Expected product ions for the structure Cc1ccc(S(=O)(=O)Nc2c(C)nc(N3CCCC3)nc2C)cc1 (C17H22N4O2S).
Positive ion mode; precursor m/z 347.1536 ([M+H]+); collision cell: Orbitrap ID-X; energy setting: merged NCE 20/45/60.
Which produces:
#m/z	Rel. Int.	Annotation
96.0681	2
123.0790	19	C6H9N3+
137.0947	3	C7H11N3+
163.0979	4	C8H11N4+
164.1057	31	C8H12N4+
191.1292	4	C10H15N4+
192.1371	100
347.1534	94	C17H23N4O2S+
